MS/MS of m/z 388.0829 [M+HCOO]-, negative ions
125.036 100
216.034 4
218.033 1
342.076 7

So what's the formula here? C15H19Cl2N3O2
Deduced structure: CC(C)N(Cc1ccc(Cl)c(Cl)c1)C(=O)C1(NC(N)=O)CC1
Instrument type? Bruker timsTOF Pro 2
Collision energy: 20 eV
CCS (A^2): 186.6
